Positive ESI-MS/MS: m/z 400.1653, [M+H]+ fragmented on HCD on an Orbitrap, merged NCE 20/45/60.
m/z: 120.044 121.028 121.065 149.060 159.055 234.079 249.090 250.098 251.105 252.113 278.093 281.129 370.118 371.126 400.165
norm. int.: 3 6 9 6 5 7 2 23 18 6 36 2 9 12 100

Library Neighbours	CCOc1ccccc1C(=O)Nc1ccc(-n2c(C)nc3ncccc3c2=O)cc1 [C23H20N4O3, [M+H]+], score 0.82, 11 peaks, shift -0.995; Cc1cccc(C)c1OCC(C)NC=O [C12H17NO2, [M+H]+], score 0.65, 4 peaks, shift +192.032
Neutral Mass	399.1583
Formula	C24H21N3O3
Fragments	371.126 C22H17N3O3+; 370.118 C22H16N3O3+; 278.093 C16H12N3O2+; 250.098 C15H12N3O+; 121.065 C8H9O+
Smiles	CCOc1ccccc1C(=O)Nc1cccc(-n2c(C)nc3ccccc3c2=O)c1
